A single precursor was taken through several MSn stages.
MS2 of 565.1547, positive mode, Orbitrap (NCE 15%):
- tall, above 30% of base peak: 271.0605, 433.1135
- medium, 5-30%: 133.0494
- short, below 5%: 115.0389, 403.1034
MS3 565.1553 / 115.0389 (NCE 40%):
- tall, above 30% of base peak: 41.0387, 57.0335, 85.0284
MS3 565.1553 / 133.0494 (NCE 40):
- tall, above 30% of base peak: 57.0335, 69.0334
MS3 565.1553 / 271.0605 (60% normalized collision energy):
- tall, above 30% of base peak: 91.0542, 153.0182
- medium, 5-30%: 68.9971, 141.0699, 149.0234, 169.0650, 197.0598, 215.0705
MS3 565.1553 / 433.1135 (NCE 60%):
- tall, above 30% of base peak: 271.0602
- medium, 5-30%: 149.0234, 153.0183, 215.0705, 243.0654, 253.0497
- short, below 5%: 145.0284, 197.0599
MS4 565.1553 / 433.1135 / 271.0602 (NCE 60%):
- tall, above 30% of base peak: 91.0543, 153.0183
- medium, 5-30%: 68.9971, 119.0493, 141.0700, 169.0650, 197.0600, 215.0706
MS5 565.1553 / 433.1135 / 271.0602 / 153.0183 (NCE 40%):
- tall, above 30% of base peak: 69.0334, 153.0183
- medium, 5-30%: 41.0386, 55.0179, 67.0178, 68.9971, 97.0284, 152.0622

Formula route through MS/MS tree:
C26H29O14+, minus C21H22O11 gives C5H7O3+
C26H29O14+, minus C21H20O10 gives C5H9O4+
C26H29O14+, minus C11H18O9 gives C15H11O5+
C26H29O14+, minus C5H8O4 gives C21H21O10+, minus C6H10O5 gives C15H11O5+, minus C8H6O gives C7H5O4+
Give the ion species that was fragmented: [M+H]+
Neutral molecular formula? C26H28O14
Write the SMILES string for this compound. C1(Oc2cc(O)c3c(=O)c(-c4ccc(O)cc4)coc3c2)OC(COC2OCC(O)(CO)C2O)C(O)C(O)C1O
Give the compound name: Ambocin
